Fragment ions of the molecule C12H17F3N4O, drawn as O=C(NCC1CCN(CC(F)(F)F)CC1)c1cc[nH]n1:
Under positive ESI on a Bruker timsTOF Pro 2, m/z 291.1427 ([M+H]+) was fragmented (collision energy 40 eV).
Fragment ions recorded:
95.0249: 414 <C4H3N2O+>
110.0216: 28 <C3H3F3N+>
112.0375: 88 <C3H5F3N+>
126.0535: 91 <C4H7F3N+>
138.0536: 60 <C5H7F3N+>
178.0854: 28 <C8H11F3N+>
180.1006: 999 <C8H13F3N+>
